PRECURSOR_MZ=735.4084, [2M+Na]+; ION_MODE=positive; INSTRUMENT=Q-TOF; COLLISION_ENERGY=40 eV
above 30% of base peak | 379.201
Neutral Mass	356.2100
Formula	C21H28N2O3
Precursor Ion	C42H56N4NaO6+
